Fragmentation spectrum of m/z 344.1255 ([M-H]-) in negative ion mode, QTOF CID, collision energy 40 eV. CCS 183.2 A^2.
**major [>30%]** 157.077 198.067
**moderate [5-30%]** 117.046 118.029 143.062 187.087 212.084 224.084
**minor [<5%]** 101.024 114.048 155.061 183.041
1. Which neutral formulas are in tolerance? C17H19N3O5 (+0.9 ppm), C10H19N9O3S (-1.1 ppm), C12H20ClF4N5 (-4.5 ppm), C10H24FN5O3S2 (+6.7 ppm), C11H24ClN3O7 (+7.2 ppm); 65 CHNOPSFCl formulas within 10 ppm
2. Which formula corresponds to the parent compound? C17H19N3O5
3. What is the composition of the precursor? C17H18N3O5-
4. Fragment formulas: 198.067 C11H8N3O-, 187.087 C11H11N2O-, 157.077 C10H9N2-
5. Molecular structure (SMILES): COc1ccccc1-c1nn(C)cc1C(=O)N1CCOC(C(=O)O)C1
6. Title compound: 4-[3-(2-methoxyphenyl)-1-methyl-1H-pyrazole-4-carbonyl]morpholine-2-carboxylic acid
